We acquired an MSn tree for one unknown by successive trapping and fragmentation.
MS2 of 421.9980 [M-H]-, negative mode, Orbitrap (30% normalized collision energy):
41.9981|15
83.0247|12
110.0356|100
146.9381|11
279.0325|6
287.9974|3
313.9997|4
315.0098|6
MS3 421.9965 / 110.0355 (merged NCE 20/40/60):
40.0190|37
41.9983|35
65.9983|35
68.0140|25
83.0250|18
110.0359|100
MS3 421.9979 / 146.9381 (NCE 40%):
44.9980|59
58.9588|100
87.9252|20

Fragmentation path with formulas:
C17H11Cl3N5O2-, minus C13H7Cl3N2O gives C4H4N3O-
{"formula": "C17H12Cl3N5O2", "smiles": "NC(=O)c1nnn(Cc2cc(Cl)c(C(=O)c3ccc(Cl)cc3)c(Cl)c2)c1N", "name": "Carboxyamidotriazole"}
